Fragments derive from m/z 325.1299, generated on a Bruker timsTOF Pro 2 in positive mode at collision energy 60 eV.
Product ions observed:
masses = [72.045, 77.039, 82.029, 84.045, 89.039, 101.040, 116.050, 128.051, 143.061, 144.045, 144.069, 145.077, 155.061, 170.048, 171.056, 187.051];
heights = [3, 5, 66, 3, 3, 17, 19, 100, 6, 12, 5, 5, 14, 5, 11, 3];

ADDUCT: [M+H]+
FORMULA: C17H16N4O3
SMILES: CCNC(=O)c1cc(NC(=O)c2cc(C)no2)nc2ccccc12
